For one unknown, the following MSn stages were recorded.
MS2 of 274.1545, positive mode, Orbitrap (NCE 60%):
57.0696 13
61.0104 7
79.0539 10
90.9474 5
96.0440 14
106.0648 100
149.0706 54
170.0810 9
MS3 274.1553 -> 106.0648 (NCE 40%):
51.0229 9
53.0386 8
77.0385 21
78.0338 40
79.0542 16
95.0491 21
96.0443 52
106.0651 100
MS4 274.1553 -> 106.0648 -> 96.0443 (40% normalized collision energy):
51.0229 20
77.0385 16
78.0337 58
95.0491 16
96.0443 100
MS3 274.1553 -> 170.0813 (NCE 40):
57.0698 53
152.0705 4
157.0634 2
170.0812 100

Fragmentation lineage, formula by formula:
C15H20N3O2+ -(C8H12N2O2)-> C7H8N+
The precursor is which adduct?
[M+H]+
Elemental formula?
C15H19N3O2
Q: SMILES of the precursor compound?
CCc1cccnc1NC(=O)c1cc(C(C)(C)C)on1
